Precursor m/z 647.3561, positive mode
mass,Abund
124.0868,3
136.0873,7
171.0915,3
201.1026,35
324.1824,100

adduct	[2M+H]+
formula	C18H21N5O
smiles	Cn1c(CN2CCOC(c3cccc(C#N)c3)C2)nnc1C1CC1
instrument	Bruker timsTOF Pro 2
collision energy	stepped 20/40/60 eV
ccs	236.8
